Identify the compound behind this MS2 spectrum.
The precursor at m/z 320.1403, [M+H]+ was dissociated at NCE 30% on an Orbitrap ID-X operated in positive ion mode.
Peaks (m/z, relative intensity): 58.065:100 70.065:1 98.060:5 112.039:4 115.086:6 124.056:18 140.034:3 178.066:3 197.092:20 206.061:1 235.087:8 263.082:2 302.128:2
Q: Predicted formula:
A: C16H18FN3O3
Q: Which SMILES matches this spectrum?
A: c1(F)ccc(N2CC(C(=O)NCC(=O)N3CCC3)CC2=O)cc1
